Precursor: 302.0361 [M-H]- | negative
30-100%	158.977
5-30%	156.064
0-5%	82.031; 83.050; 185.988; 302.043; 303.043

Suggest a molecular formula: C13H15Cl2NO3
Precursor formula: C13H14Cl2NO3-
Determine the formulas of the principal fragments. 158.977 C7H5Cl2-
Putative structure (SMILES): O=C(O)C1(O)CCCN(Cc2cc(Cl)ccc2Cl)C1
Which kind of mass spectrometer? Bruker timsTOF Pro 2
Collision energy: 40 eV
CCS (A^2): 171.0
